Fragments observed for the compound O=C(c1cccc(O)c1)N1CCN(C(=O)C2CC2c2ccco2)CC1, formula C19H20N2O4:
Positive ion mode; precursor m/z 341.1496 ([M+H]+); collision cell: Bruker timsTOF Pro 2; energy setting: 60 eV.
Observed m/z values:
65.039; 8 | 77.039; 100 | 79.055; 54 | 81.034; 3 | 93.034; 86 | 107.050; 19 | 121.029; 62
